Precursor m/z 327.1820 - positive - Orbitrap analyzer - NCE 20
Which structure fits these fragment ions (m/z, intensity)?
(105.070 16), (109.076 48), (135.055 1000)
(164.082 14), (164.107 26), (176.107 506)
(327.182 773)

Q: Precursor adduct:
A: [M+H]+
Q: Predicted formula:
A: C18H22N4O2
Q: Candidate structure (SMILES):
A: c1ccc(N2CCOCC2)cc1CNC(=O)c1ccc(NC)nc1
